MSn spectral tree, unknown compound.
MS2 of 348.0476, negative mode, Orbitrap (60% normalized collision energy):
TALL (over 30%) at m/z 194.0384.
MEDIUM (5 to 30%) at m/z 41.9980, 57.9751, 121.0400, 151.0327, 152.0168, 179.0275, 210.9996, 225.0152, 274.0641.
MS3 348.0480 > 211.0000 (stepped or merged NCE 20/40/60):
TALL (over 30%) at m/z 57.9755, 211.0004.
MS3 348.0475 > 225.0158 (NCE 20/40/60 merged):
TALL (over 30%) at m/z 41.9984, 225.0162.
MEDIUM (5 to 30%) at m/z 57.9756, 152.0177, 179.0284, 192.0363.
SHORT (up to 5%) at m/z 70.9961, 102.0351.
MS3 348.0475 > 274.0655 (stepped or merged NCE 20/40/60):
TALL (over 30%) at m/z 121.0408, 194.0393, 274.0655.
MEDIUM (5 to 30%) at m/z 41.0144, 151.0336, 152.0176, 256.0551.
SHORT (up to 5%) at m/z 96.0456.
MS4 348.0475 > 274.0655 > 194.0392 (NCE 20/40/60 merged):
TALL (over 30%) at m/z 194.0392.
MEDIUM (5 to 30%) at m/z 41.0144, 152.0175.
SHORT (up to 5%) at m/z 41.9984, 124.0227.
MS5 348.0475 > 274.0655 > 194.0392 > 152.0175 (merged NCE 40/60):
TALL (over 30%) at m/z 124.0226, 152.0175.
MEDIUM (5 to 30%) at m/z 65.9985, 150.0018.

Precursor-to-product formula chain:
C15H14N3O3S2- -(C7H7NO2)-> C8H7N2OS2-
C15H14N3O3S2- -(C6H5NO2)-> C9H9N2OS2-
- Ion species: [M-H]-
- Elemental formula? C15H15N3O3S2
- 2D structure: Cc1sc2nc(SCC(=O)NCc3ccco3)[nH]c(=O)c2c1C
